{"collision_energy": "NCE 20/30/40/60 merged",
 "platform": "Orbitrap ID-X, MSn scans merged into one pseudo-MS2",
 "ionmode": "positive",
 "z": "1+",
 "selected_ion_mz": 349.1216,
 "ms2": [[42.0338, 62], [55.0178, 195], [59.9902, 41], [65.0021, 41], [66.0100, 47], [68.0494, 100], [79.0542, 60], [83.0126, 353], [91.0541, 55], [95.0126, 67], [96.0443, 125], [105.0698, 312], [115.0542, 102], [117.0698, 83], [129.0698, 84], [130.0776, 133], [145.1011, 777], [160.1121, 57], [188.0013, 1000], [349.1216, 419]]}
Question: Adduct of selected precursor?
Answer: [M+H]+
Question: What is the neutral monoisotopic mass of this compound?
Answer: 348.1144
Question: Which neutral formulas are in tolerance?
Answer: C17H20N2O4S (-0.2 ppm), C10H17F5N6S (-3.5 ppm), C14H18F6O3 (-4.9 ppm); 52 CHNOPSFCl formulas within 5 ppm
Question: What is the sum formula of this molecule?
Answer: C17H20N2O4S
Question: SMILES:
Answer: CNS(=O)(=O)c1cc(C(=O)N2CCC(c3ccccc3C)C2)co1
